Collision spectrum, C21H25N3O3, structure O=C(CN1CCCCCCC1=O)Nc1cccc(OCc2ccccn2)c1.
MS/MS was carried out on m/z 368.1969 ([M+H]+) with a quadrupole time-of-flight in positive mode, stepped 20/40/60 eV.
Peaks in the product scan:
mz,intensity,formula
81.070,2,C6H9+
83.086,3,C6H11+
96.081,6,C6H10N+
112.112,36,C7H14N+
140.108,72,C8H14NO+
168.103,100,C9H14NO2+
368.197,4,C21H26N3O3+
CCS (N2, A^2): 187.4
